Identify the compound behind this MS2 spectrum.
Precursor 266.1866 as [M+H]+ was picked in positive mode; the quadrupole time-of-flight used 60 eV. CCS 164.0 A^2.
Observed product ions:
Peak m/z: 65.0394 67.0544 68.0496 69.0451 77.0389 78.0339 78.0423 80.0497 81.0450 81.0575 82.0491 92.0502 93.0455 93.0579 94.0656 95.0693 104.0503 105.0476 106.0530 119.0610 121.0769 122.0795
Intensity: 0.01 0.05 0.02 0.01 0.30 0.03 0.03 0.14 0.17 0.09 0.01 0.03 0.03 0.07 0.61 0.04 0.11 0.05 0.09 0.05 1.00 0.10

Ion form [M+H]+; neutral M computed as 266.1866 - 1.0073 = 265.1793.
7 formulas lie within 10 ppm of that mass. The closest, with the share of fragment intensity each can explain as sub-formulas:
C14H23N3O2 +1.1 ppm, 93%
C7H23N9S -1.5 ppm, 5%
C9H24ClN7 +4.3 ppm, 2%
C7H20FN9O +6.9 ppm, 14%
Formula C14H23N3O2 matches the most product ion signal (+1.1 ppm, 5 rings plus double bonds).
Peak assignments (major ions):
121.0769 C7H9N2+, loss of C7H15NO2
104.0503 C7H6N+, loss of C7H18N2O2
94.0656 C6H8N+, loss of C8H16N2O2
81.0450 C4H5N2+, loss of C10H19NO2
80.0497 C5H6N+, loss of C9H18N2O2
Verdict: 2-ethoxy-N-[2-(propan-2-yl)-4,5,6,7-tetrahydro-2H-indazol-7-yl]acetamide, formula C14H23N3O2, SMILES CCOCC(=O)NC1CCCc2cn(C(C)C)nc21.
